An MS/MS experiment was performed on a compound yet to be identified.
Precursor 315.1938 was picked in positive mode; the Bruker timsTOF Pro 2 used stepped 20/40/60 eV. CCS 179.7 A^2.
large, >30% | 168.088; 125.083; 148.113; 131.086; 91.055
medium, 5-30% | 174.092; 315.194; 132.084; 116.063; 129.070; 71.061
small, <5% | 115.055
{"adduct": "[M+H]+", "formula": "C16H22N6O", "smiles": "CC1c2ccccc2CCN1C(=O)NCc1nnc(N(C)C)[nH]1", "name": "N-{[5-(dimethylamino)-4H-1,2,4-triazol-3-yl]methyl}-1-methyl-1,2,3,4-tetrahydroisoquinoline-2-carboxamide"}
